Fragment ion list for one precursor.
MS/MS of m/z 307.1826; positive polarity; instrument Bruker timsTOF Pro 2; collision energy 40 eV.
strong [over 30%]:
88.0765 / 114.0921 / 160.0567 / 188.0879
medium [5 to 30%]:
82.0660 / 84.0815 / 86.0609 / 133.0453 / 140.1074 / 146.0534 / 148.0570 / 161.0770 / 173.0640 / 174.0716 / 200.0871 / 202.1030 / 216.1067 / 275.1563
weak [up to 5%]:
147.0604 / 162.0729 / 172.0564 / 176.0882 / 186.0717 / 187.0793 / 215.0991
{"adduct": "[M+H]+", "formula": "C17H23FN2O2", "groups": "methoxy, tertiary amine, benzene ring, indole, piperidine, aryl fluoride", "smiles": "C1CC(c2c[nH]c3cc(F)ccc23)CCN1CC(OC)OC", "name": "3-[1-(2,2-dimethoxyethyl)piperidin-4-yl]-6-fluoro-1H-indole"}
